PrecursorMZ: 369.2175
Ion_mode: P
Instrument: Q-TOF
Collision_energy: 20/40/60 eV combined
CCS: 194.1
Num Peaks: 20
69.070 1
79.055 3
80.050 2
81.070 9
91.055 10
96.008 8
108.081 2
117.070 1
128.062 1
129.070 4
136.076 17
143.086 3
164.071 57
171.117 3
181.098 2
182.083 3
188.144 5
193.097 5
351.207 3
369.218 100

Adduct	[M+H]+
Formula	C22H28N2O3
Smiles	c1ccccc1CC1(CO)CCN(C(=O)c2coc(C3CCCC3)n2)CC1
